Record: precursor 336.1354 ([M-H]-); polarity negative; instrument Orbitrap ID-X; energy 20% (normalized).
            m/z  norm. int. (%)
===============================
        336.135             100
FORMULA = C19H19N3O3
